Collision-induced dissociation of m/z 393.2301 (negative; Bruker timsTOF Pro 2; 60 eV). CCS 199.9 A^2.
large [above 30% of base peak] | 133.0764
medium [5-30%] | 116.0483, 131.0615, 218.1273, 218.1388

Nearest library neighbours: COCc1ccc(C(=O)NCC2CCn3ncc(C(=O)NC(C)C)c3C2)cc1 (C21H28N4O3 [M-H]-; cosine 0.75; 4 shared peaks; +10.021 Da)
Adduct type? [M-H]-
Mass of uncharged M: 394.2369
From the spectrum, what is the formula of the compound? C23H30N4O2
Which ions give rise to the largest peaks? 218.1273 C12H16N3O-, 133.0764 C8H9N2-, 131.0615 C8H7N2-
Deduced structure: CC(C)NC(=O)c1cnn2c1CC(CNC(=O)c1ccc3c(c1)CCCC3)CC2
